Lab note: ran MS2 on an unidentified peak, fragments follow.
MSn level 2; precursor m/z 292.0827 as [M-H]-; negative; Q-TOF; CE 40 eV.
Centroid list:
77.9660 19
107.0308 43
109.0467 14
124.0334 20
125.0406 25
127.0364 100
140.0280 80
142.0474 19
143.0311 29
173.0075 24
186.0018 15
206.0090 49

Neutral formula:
C12H17F2NO3S
Give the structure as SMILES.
Cc1cc(F)c(S(=O)(=O)NC(CO)C(C)C)cc1F
Exam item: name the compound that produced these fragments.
2,5-difluoro-N-[(2S)-1-hydroxy-3-methylbutan-2-yl]-4-methylbenzene-1-sulfonamide
